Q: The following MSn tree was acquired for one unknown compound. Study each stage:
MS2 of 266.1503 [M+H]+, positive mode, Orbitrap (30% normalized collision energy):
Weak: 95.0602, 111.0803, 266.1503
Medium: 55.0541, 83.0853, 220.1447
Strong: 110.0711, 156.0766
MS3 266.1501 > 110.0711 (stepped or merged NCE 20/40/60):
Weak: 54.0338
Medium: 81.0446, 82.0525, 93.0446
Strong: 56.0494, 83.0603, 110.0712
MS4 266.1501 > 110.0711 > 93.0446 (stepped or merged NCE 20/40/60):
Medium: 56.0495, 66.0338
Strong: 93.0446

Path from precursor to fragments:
C13H20N3O3+ -(C8H12O3)-> C5H8N3+ -(H3N)-> C5H5N2+
What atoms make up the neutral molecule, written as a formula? C13H19N3O3. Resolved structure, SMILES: CC1(C)CC(C(=O)NC(Cc2cnc[nH]2)C(=O)O)C1.
